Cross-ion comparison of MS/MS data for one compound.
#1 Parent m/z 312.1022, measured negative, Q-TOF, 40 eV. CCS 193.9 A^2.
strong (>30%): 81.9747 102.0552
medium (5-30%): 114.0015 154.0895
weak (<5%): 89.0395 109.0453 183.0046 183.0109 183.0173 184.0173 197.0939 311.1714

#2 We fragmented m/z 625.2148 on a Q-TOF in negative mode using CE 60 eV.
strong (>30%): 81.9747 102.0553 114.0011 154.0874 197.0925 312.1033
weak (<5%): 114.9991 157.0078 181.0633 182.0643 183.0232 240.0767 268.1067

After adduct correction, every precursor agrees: 313.1095 from 312.1022 as [M-H]-, 313.1110 from 625.2148 as [2M-H]-.
1. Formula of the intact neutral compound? C13H19N3O4S
2. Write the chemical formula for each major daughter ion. from the [M-H]- precursor, 114.0015 C4H4NOS-, 102.0552 C4H8NO2-, 81.9747 C3NS-
3. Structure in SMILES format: c1c(OC)nsc1C(=O)NC1CC(N(CC)CC(=O)O)C1
